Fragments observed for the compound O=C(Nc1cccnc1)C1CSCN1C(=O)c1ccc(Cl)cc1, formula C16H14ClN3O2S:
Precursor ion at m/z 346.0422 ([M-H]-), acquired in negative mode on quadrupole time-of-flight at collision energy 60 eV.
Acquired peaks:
Tall: 93.045, 84.975. Medium: 111.000, 170.967, 150.012. Short: 197.979, 153.009, 179.029.
Ion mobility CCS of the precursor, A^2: 182.3
